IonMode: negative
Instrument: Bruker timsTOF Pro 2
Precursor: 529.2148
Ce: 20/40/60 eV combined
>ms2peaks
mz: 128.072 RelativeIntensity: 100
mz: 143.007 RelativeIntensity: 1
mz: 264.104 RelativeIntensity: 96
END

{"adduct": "[2M-H]-", "formula": "C14H16FNO3", "groups": "carboxylic acid, amide, benzene ring, piperidine, aryl fluoride", "smiles": "C1CCN(C(=O)Cc2ccc(F)cc2)C(C(=O)O)C1"}
